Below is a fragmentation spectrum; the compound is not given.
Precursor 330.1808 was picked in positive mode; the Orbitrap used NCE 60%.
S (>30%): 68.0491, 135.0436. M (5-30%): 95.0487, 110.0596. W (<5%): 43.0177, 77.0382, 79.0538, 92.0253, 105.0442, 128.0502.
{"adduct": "[M+H]+", "neutral_mass": "329.1739", "precursor_ion": "C18H24N3O3+", "fragments": "135.0436 C8H7O2+, 110.0596 C6H8NO+, 95.0487 C6H7O+, 79.0538 C6H7+, 68.0491 C4H6N+", "diagnostic_ions": "135.0436 = methylenedioxybenzyl or methoxybenzoyl", "formula": "C18H23N3O3", "rdbe": "9", "groups": "amide; methoxy; tertiary amine; benzene ring; piperazine", "smiles": "COc1ccccc1C(=O)N1CCN(Cc2c(C)noc2C)CC1"}
